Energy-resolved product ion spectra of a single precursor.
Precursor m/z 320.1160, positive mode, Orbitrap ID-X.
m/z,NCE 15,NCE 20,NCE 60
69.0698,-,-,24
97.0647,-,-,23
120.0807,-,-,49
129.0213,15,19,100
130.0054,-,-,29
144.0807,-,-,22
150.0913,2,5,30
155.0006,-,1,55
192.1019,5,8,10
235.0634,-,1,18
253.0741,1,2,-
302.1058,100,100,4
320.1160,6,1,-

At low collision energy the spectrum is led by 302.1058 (C16H17ClN3O+); at high energy, 129.0213 (C5H6ClN2+) takes over.
ADDUCT: [M+H]+
FRAGMENTS: 302.1058 C16H17ClN3O+; 235.0634 C12H12ClN2O+; 155.0006 C6H4ClN2O+; 150.0913 C9H12NO+; 144.0807 C10H10N+; 129.0213 C5H6ClN2+; 120.0807 C8H10N+; 97.0647 C6H9O+
FORMULA: C16H18ClN3O2
SMILES: O=C(CC1(n2cccc2)CCOCC1)Nc1ccc(Cl)cn1
